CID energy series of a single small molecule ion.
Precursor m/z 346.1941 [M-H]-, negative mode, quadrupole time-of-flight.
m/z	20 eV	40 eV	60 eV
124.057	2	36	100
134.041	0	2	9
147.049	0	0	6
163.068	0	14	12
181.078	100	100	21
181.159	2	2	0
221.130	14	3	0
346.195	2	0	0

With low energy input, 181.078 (C9H10FN2O-) is the prominent product ion; with high energy input, 124.057 (C7H7FN-) is.
Main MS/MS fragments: 221.130 C12H17N2O2-, 181.078 C9H10FN2O-, 163.068 C9H8FN2-, 124.057 C7H7FN-. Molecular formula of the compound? C19H26FN3O2. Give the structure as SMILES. C1C2CCC1C(C(C)NC(=O)NCC(=O)Nc1cc(F)ccc1C)C2. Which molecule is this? 2-{[(1-{bicyclo[2.2.1]heptan-2-yl}ethyl)carbamoyl]amino}-N-(5-fluoro-2-methylphenyl)acetamide.
